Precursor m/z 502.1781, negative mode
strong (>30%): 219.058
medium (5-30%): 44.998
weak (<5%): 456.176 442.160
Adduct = [M+HCOO]-
Formula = C27H24FN3O3
Smiles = COc1cc(=O)n(-c2ccc(F)cc2)nc1C(=O)NCCC(c1ccccc1)c1ccccc1
Instrument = Orbitrap ID-X
Collision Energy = NCE 20
